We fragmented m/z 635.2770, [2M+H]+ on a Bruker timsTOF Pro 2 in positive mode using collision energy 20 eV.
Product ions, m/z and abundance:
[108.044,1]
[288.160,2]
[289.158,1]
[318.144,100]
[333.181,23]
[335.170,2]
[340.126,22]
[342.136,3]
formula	C14H18F3N3O2
smiles	CC(=O)N1CC(NC(=O)c2[nH]ccc2C)CCC1C(F)(F)F
name	N-[1-acetyl-6-(trifluoromethyl)piperidin-3-yl]-3-methyl-1H-pyrrole-2-carboxamide
